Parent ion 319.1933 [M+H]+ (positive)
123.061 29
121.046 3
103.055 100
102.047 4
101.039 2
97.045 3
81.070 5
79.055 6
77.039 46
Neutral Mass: 318.1856
Formula: C17H23FN4O
Diagnostic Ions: 77.039 = phenyl
Smiles: OCc1cn(C2CCCCC2NCCc2ccccc2F)nn1
Instrument: Bruker timsTOF Pro 2
Collision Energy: 60 eV
Ccs: 176.3
